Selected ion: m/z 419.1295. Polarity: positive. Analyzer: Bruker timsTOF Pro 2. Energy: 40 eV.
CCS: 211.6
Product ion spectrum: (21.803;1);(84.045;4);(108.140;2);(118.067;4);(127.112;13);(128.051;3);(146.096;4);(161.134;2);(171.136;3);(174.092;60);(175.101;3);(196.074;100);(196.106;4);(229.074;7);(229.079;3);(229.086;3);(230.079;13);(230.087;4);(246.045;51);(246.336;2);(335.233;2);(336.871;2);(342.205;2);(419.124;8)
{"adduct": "[M+Na]+", "formula": "C21H18F2N4O2", "smiles": "CC(NC(=O)c1ccn(-c2c(F)cccc2F)n1)c1ccc2c(c1)CCC(=O)N2"}
